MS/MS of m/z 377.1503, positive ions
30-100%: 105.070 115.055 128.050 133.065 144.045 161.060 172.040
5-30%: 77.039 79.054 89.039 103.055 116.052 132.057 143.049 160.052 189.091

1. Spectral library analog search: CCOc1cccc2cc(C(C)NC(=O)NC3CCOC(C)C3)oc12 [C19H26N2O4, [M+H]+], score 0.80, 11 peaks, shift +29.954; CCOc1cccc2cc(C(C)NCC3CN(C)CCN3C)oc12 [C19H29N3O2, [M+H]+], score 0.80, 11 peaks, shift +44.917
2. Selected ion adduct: [M+H]+
3. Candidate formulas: C15H26ClN4O3P (-0.2 ppm), C22H20N2O4 (+1.9 ppm), C14H30ClO7P (+3.3 ppm), C27H20O2 (-8.8 ppm); 112 CHNOPSFCl formulas within 10 ppm
4. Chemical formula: C22H20N2O4
5. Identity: N-[1-(7-ethoxy-1-benzofuran-2-yl)ethyl]-1-oxo-1,2-dihydroisoquinoline-4-carboxamide
6. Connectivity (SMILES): CCOc1cccc2cc(C(C)NC(=O)c3c[nH]c(=O)c4ccccc34)oc12
7. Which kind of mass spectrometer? Bruker timsTOF Pro 2
8. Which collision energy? 60 eV
9. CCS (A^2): 183.6
